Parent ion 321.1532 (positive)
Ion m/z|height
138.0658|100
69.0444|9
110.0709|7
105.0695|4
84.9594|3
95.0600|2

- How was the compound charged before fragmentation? [M+H]+
- Uncharged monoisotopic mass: 320.1460
- Elemental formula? C13H19F3N4O2
- Annotated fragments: 138.0658 C6H8N3O+, 110.0709 C5H8N3+, 69.0444 C3H5N2+
- Structure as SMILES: FC(F)(F)C1(O)CCCN(C(=O)Nc2cc(C)nn2C)CC1
- Instrument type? Orbitrap ID-X
- Which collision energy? NCE 60%
